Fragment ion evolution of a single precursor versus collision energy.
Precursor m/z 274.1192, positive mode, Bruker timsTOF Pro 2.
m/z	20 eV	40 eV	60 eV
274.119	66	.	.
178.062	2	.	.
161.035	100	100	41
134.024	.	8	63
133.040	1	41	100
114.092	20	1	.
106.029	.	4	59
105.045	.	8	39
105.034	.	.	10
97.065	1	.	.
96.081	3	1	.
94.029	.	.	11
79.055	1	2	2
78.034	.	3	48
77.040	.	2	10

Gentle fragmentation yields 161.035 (C8H5N2O2+) as the main ion, while stronger fragmentation makes 133.040 (C7H5N2O+) the main ion.
Adduct	[M+H]+
Formula	C14H15N3O3
Name	[(1R,5S,6R)-3-[3-(furan-3-yl)-1H-pyrazole-5-carbonyl]-3-azabicyclo[3.1.0]hexan-6-yl]methanol
Smiles	O=C(c1cc(-c2ccoc2)n[nH]1)N1CC2C(CO)C2C1
